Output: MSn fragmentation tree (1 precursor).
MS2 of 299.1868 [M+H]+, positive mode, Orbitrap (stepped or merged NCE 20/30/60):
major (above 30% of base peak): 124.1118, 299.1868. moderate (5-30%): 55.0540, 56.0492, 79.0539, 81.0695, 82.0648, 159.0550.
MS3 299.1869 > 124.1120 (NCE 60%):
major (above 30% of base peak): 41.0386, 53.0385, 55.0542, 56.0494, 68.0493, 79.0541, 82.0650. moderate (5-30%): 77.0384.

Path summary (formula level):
C17H23N4O+ -(C9H9N3O)-> C8H14N+
formula	C17H22N4O
smiles	Cn1nc(C(=O)NC2CC3CCCC(C2)N3)c2ccccc21
